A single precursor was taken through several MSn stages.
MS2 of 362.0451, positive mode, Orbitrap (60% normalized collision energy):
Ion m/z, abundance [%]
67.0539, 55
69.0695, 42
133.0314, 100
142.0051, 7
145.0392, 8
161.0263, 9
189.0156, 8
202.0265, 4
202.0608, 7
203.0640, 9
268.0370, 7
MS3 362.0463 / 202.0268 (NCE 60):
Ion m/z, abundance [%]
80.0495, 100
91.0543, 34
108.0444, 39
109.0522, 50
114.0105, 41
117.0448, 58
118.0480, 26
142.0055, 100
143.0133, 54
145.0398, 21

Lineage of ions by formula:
C14H17ClNO6S+, minus C6H8O3S gives C8H9ClNO3+
adduct: [M+H]+
formula: C14H16ClNO6S
smiles: c1cc(OCC(=O)O)c(Cl)cc1NC(=O)CC1CCS(=O)(=O)C1
